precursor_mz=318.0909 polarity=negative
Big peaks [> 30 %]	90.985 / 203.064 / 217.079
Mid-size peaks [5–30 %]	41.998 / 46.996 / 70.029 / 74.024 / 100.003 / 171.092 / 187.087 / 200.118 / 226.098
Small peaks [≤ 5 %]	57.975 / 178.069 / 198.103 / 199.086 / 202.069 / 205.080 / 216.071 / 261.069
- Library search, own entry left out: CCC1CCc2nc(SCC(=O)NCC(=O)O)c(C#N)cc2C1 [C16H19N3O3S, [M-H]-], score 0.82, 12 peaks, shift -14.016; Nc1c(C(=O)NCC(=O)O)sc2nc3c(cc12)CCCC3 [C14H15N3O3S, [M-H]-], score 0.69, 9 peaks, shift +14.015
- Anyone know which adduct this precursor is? [M-H]-
- Which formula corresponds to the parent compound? C15H17N3O3S
- MS2 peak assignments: 217.079 C12H13N2S-, 203.064 C11H11N2S-, 74.024 C2H4NO2-
- What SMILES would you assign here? N#Cc1cc2c(nc1SCC(=O)NCC(=O)O)CCCCC2
- MS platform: Orbitrap ID-X
- CE: NCE 60
